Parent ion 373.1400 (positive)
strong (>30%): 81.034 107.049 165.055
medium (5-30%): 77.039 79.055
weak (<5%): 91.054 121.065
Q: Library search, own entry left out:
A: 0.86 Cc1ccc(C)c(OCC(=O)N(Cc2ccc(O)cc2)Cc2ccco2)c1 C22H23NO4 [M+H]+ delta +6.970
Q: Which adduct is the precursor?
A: [M+H]+
Q: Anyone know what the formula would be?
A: C19H20N2O6
Q: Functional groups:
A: carboxylic acid; amide; lactam; benzene ring; furan
Q: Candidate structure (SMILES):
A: O=C(O)COc1cccc(CNC(=O)C2CC(=O)N(Cc3ccco3)C2)c1
Q: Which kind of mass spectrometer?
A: Bruker timsTOF Pro 2
Q: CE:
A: 60 eV
Q: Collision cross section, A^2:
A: 181.4
